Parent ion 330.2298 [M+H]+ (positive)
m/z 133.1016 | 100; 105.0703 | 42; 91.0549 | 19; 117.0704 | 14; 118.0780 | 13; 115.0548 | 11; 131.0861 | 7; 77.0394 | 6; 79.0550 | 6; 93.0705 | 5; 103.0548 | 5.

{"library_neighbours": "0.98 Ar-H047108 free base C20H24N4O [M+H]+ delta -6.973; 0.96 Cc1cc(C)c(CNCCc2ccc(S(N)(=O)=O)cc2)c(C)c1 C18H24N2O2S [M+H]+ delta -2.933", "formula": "C18H27N5O", "smiles": "COC1CCCN(c2nnnn2Cc2c(C)cc(C)cc2C)CC1", "instrument": "Bruker timsTOF Pro 2", "collision_energy": "60 eV", "ccs": "180.9"}
